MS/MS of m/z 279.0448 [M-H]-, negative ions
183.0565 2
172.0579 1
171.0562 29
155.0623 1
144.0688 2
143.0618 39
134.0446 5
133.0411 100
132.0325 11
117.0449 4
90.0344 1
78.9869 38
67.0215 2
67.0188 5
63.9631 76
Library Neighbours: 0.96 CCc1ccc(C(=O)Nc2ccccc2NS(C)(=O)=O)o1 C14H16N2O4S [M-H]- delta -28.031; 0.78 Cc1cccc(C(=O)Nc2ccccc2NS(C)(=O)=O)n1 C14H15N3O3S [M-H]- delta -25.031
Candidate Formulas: C12H9F5O2 (-0.7 ppm), C12H12N2O4S (+1.1 ppm), C9H11ClF2N4O2 (-6.4 ppm), C14H10F2O4 (-9.4 ppm); 51 CHNOPSFCl formulas within 10 ppm
Formula: C12H12N2O4S
Precursor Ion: C12H11N2O4S-
Rdbe: 8
Smiles: CS(=O)(=O)Nc1ccccc1NC(=O)c1ccco1
Instrument: Bruker timsTOF Pro 2
Collision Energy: 60 eV
Ccs: 161.2
